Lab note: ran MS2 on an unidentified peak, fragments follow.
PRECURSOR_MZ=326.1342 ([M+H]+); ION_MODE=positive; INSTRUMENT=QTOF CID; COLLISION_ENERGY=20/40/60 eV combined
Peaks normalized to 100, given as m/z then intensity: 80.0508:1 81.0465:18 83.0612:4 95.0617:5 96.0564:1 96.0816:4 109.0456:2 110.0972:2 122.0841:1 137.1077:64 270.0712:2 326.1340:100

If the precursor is [M+H]+, then M = 326.1342 - 1.0073 = 325.1269 Da.
Against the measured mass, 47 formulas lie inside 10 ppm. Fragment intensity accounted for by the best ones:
C8H20FN9S2 +0.7 ppm, 100%
C13H14F3N7 +2.0 ppm, 100%
C15H20FN3O2S +2.8 ppm, 100%
Fragment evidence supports C15H20FN3O2S and C13H14F3N7 equally; accepted formula C15H20FN3O2S at +2.8 ppm with RDBE 7.
Taking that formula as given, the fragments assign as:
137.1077 C8H13N2+, loss of C7H8FNO2S
83.0612 C4H7N2+, loss of C11H14FNO2S
Substructure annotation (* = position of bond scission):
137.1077 *Cc1nccn1CC(C)C
Compound: C(C(C)C)n1ccnc1CNS(=O)(=O)c1ccc(C)c(F)c1; Formula: C15H20FN3O2S
